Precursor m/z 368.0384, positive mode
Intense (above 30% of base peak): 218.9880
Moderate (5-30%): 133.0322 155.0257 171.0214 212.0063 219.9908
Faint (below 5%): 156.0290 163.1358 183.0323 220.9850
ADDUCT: [M+H]+
CANDIDATE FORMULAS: C13H18ClNO5S2 (-1.0 ppm), C12H13ClF2N3O4P (+3.0 ppm), C16H11F2NO5S (-4.0 ppm), C19H11Cl2N3O (+8.7 ppm); 148 CHNOPSFCl formulas within 10 ppm
FORMULA: C13H18ClNO5S2
SMILES: COc1cc(C)c(S(=O)(=O)NCC2(S(C)(=O)=O)CC2)cc1Cl
INSTRUMENT: Bruker timsTOF Pro 2
COLLISION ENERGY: 20 eV
CCS: 190.0
